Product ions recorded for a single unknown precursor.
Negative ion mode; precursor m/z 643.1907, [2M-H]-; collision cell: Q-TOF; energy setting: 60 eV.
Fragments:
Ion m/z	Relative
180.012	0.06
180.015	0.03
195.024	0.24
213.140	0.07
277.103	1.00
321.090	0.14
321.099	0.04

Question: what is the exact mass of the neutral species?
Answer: 322.0987
Question: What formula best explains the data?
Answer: C15H18N2O4S
Question: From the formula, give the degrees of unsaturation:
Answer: 8
Question: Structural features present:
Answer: carboxylic acid, nitrile, sulfonamide, benzene ring, pyrrolidine
Question: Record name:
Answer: 3-[1-(5-cyano-2-methylbenzenesulfonyl)pyrrolidin-2-yl]propanoic acid
Question: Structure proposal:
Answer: Cc1ccc(C#N)cc1S(=O)(=O)N1CCCC1CCC(=O)O
